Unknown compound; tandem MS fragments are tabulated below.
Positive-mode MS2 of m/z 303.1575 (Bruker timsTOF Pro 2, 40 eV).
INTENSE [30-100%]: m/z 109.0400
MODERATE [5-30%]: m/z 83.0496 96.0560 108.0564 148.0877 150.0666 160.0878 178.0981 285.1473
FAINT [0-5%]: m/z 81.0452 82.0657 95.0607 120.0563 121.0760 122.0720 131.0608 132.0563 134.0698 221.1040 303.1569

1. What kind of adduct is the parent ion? [M+H]+
2. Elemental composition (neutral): C14H18N6O2
3. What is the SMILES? C1(Nc2ccncn2)COCCC1NC(=O)c1ccn(C)n1
4. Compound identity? 1-methyl-N-[(3S,4S)-3-[(pyrimidin-4-yl)amino]oxan-4-yl]-1H-pyrazole-3-carboxamide
